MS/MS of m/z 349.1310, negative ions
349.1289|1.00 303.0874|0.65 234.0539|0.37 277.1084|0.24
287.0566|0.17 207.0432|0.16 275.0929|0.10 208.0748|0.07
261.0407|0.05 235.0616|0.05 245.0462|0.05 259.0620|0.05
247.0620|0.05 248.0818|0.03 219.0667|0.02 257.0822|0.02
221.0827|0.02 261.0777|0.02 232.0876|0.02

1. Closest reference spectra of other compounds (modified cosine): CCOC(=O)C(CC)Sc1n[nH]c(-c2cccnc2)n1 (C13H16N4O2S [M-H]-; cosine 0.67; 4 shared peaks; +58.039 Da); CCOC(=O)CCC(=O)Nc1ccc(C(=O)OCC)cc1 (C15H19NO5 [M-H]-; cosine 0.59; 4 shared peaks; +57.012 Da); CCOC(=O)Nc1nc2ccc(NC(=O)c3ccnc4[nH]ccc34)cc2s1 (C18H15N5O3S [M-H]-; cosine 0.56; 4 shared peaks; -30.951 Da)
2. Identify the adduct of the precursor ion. [M-H]-
3. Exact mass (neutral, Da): 350.1379
4. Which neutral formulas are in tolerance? C16H27FO3S2 (-0.8 ppm), C19H18N4O3 (+1.1 ppm), C14H21F3N4OS (-1.5 ppm); 39 CHNOPSFCl formulas within 5 ppm
5. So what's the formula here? C19H18N4O3
6. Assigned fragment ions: 303.0874 C17H11N4O2-, 287.0566 C16H7N4O2-, 277.1084 C16H13N4O-, 275.0929 C16H11N4O-, 261.0407 C14H5N4O2-, 235.0616 C13H7N4O-, 208.0748 C12H8N4-, 207.0432 C12H5N3O-
7. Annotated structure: C=C(C)C(=O)Nc1cccc(-c2ncnc3[nH]cc(C(=O)OCC)c23)c1
8. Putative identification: JAK3-IN-6
9. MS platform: Orbitrap ID-X
10. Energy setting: merged NCE 20/45/60
